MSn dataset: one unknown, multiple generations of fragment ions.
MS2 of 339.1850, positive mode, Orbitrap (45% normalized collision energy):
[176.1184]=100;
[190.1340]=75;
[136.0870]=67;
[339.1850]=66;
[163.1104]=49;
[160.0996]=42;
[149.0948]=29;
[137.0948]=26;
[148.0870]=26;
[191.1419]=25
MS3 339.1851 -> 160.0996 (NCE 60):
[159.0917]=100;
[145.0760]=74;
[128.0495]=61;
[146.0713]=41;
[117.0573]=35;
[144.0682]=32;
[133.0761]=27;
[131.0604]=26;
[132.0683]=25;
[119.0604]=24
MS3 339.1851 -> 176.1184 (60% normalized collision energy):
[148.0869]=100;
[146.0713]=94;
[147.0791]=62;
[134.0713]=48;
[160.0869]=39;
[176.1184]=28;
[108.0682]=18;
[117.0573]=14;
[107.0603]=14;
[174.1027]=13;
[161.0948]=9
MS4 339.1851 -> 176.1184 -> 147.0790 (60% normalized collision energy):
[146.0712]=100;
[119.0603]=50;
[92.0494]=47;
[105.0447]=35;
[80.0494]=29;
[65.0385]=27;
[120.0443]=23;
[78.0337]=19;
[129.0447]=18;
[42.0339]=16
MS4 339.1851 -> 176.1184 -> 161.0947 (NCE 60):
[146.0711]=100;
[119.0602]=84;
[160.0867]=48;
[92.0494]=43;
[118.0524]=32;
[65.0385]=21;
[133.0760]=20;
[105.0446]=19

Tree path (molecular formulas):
C16H27N4O2S+ -(C6H15N2O2S)-> C10H12N2+
C16H27N4O2S+ -(C6H13NO2S)-> C10H14N3+ -(C2H5)-> C8H9N3+
C16H27N4O2S+ -(C6H13NO2S)-> C10H14N3+ -(CH3)-> C9H11N3+
Question: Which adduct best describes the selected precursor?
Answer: [M+H]+
Question: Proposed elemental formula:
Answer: C16H26N4O2S
Question: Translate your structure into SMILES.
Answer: Cc1ncnc(N2CCC(S(=O)(=O)N3CCCCC3)CC2)c1C
